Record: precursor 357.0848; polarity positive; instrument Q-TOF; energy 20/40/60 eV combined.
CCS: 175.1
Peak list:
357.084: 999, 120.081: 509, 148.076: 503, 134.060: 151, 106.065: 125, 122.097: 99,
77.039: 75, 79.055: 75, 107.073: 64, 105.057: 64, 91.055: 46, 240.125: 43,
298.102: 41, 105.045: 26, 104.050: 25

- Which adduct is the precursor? [M+H]+
- So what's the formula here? C17H16N4OS2
- Annotated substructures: amide, aniline nitrogen, benzene ring
- Which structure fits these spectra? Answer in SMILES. CN(C)c1cccc(C(=O)Nc2ccc(Sc3nncs3)cc2)c1
- Molecule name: 3-(dimethylamino)-N-[4-(1,3,4-thiadiazol-2-ylsulfanyl)phenyl]benzamide
